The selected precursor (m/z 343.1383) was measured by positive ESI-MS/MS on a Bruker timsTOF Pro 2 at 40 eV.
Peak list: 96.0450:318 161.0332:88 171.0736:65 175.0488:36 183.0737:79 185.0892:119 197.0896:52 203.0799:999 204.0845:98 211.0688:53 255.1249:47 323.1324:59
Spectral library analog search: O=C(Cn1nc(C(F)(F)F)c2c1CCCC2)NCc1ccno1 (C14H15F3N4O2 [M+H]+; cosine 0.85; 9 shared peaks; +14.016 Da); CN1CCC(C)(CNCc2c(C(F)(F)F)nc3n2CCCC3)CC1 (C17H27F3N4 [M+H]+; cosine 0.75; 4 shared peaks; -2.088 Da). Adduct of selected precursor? [M+H]+. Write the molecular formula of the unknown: C15H17F3N4O2. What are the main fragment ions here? 323.1324 C15H17F2N4O2+; 203.0799 C9H10F3N2+; 175.0488 C7H6F3N2+; 161.0332 C6H4F3N2+. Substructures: amide, pyrazole, trifluoromethyl. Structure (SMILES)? c1(C)cc(CNC(=O)Cn2nc(C(F)(F)F)c3c2CCCC3)on1.
